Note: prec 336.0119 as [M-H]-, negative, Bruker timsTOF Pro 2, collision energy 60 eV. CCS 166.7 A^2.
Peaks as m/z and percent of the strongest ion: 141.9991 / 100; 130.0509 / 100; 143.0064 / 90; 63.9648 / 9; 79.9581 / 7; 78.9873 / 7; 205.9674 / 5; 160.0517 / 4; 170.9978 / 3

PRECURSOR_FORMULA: C12H12ClFNO5S-. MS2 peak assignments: 143.0064 C7H5ClF-, 130.0509 C5H8NO3-, 79.9581 O3S-, 78.9873 CH3O2S-. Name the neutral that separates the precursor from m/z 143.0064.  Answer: C5H7NO5S. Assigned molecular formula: C12H13ClFNO5S. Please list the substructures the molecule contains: carboxylic acid, sulfonamide, benzene ring, morpholine, aryl fluoride, aryl chloride. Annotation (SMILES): O=C(O)C1COCCN1S(=O)(=O)Cc1cc(F)ccc1Cl.
